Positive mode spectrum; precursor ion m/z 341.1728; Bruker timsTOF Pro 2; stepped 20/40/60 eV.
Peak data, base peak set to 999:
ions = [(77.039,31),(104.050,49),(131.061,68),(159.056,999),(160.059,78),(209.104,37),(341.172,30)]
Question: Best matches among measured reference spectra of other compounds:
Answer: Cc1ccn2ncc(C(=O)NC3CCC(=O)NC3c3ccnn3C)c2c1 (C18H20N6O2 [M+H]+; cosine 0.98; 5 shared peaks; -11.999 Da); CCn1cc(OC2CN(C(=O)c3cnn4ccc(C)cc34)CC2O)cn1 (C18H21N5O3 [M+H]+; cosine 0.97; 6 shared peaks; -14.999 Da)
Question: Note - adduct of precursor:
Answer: [M+H]+
Question: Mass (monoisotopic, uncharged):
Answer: 340.1648
Question: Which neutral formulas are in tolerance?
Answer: C15H29ClO6 (+0.8 ppm), C16H24F4O3 (-1.9 ppm), C17H20N6O2 (+2.2 ppm), C13H28N2O6S (-3.8 ppm), C18H25FO5 (-9.1 ppm); 49 CHNOPSFCl formulas within 10 ppm
Question: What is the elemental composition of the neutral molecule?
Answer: C17H20N6O2
Question: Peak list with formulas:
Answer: 209.104 C9H13N4O2+; 159.056 C9H7N2O+; 131.061 C8H7N2+
Question: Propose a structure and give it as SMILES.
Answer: COC1CN(C(=O)c2cnn3ccc(C)cc23)CC1c1cn(C)nn1
